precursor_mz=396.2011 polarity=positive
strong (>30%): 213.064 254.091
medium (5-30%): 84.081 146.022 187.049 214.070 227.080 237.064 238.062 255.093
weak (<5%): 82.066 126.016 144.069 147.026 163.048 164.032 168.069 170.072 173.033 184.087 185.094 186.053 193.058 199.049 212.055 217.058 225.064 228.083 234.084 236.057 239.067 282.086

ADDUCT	[M+H]+
CANDIDATE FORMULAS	C19H24F3N5O (+1.3 ppm), C11H28F3N7O3S (+3.0 ppm), C11H25F4N7O4 (+8.6 ppm), C20H30ClN3O3 (-9.5 ppm); 63 CHNOPSFCl formulas within 10 ppm
FORMULA	C19H24F3N5O
PRECURSOR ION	C19H25F3N5O+
SMILES	Cc1nn(-c2ccc(C(F)(F)F)cn2)c(C)c1CC(=O)N(C)C1CCNCC1
INSTRUMENT	Bruker timsTOF Pro 2
COLLISION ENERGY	60 eV
CCS	201.1
